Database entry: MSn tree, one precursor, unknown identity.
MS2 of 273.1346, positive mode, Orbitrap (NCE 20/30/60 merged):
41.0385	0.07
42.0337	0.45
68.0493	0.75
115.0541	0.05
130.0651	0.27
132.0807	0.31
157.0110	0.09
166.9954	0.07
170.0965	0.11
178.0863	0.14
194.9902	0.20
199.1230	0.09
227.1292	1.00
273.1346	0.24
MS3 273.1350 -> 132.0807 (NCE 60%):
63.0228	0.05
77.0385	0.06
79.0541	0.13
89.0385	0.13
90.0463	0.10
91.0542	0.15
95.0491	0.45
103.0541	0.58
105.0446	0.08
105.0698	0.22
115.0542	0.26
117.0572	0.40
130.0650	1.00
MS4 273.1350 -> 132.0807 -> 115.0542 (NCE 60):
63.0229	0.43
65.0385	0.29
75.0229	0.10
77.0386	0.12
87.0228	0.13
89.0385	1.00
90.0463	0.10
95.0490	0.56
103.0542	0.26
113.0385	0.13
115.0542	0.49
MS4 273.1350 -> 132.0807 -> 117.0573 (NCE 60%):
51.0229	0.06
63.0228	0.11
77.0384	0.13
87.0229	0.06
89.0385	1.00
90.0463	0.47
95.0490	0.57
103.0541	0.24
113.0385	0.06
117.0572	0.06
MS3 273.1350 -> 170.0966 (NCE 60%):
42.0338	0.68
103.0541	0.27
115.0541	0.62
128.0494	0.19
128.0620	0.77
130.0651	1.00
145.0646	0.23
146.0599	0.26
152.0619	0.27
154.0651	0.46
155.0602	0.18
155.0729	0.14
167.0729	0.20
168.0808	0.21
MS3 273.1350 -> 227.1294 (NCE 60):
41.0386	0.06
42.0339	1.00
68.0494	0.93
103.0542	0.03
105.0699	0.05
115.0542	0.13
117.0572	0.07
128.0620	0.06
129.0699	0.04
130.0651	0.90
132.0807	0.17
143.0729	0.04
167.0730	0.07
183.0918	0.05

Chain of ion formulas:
C14H17N4O2+ -(C5H7N3O2)-> C9H10N+ -(H3N)-> C9H7+
C14H17N4O2+ -(C5H7N3O2)-> C9H10N+ -(CH3)-> C8H7N+
C14H17N4O2+ -(CH2O2)-> C13H15N4+
adduct	[M+H]+
formula	C14H16N4O2
smiles	Cn1cc(CN2Cc3ccccc3CC2C(=O)O)nn1
